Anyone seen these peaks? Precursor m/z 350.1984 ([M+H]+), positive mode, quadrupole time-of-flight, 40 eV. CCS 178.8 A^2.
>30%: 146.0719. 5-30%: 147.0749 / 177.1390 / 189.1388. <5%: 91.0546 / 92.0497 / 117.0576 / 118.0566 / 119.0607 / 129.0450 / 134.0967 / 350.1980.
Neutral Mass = 349.1903
Formula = C20H23N5O
Groups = amide; pyridine; piperidine; pyrazole
Smiles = C1CC(c2ccc(C)nc2)CCN1C(=O)Cn1nc(C)c2cccnc21
Name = 2-{3-methyl-1H-pyrazolo[3,4-b]pyridin-1-yl}-1-[4-(6-methylpyridin-3-yl)piperidin-1-yl]ethan-1-one
